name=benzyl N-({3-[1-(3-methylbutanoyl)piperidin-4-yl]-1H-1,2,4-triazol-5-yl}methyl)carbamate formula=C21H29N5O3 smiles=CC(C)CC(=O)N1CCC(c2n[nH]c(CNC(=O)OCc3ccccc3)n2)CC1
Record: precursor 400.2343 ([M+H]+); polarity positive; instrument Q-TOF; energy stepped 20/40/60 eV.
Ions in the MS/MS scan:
400.2349|0.33 356.2451|0.48 316.1778|0.07 292.1779|0.04 272.1876|0.09 255.1610|0.04 237.1720|0.03 224.1150|0.05 208.1201|0.02 180.1250|0.03 153.1140|0.06 91.0547|1.00
Collision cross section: 191.0
